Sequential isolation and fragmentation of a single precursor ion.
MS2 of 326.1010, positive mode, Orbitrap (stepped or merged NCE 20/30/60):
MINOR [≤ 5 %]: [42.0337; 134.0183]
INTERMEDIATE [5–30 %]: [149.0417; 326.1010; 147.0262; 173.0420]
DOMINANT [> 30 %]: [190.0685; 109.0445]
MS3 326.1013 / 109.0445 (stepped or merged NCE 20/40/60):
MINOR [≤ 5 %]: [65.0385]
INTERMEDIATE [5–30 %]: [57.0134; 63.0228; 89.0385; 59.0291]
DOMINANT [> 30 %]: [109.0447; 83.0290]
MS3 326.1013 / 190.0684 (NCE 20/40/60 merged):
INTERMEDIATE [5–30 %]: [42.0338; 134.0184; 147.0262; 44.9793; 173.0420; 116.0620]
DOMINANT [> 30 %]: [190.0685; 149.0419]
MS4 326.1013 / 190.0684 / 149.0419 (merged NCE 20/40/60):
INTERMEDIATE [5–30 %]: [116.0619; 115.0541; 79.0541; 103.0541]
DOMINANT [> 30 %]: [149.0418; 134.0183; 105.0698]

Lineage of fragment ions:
C19H17FNOS+, minus C12H11NOS gives C7H6F+
C19H17FNOS+, minus C8H5FO gives C11H12NS+, minus C2H3N gives C9H9S+
Ionization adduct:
[M+H-H2O]+
Molecular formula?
C19H18FNO2S
2D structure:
CC(O)(CNC(=O)Cc1ccc(F)cc1)c1cc2ccccc2s1
Exam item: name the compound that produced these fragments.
N-[2-(1-benzothiophen-2-yl)-2-hydroxypropyl]-2-(4-fluorophenyl)acetamide
